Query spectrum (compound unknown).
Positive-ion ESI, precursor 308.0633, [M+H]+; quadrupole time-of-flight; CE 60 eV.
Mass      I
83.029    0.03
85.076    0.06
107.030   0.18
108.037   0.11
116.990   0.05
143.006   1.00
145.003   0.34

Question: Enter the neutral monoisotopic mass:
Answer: 307.0558
Question: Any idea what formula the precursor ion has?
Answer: C11H16ClFN3O2S+
Question: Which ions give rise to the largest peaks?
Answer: 143.006 C7H5ClF+; 108.037 C7H5F+; 107.030 C7H4F+; 85.076 C4H9N2+
Question: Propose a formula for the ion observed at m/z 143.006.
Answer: C7H5ClF+
Question: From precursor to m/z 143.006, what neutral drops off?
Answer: C4H11N3O2S
Question: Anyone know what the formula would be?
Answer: C11H15ClFN3O2S
Question: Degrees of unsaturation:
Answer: 5
Question: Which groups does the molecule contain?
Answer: tertiary amine, sulfonamide, benzene ring, piperazine, aryl fluoride, aryl chloride
Question: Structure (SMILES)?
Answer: NS(=O)(=O)N1CCN(Cc2c(F)cccc2Cl)CC1
